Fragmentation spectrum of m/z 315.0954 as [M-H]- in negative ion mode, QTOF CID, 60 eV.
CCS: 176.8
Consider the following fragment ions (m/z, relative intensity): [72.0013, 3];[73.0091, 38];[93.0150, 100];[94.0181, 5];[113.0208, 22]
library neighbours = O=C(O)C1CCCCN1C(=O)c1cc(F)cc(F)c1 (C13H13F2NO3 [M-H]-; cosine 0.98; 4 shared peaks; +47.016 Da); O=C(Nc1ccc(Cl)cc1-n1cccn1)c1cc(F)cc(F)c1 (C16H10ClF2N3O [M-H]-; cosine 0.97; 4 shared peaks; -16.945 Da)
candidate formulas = C12H26ClO3PS (-0.6 ppm), C17H14F2N2O2 (+1.1 ppm), C11H16N4O7 (+2.5 ppm), C19H21ClS (-8.1 ppm); 60 CHNOPSFCl formulas within 10 ppm
formula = C17H14F2N2O2
fragments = 113.0208 C6H3F2-; 93.0150 C6H2F-
smiles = O=C(Nc1cccc(C(=O)NC2CC2)c1)c1cc(F)cc(F)c1
